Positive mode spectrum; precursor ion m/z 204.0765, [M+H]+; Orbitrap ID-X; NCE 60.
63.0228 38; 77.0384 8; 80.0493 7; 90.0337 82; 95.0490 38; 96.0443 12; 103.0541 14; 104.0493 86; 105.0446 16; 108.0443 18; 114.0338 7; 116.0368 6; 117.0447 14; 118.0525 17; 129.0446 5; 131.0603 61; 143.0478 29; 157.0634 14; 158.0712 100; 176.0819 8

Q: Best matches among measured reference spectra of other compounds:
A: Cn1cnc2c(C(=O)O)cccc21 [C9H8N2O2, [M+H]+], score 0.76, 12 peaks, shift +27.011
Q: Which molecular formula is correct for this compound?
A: C10H9N3O2
Q: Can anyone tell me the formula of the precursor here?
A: C10H10N3O2+
Q: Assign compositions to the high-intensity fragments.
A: 158.0712 C9H8N3+, 90.0337 C6H4N+, 63.0228 C5H3+
Q: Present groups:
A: carboxylic acid, pyridine, pyrazole
Q: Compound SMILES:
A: c1c(-c2ccc(C(=O)O)nc2)cnn1C
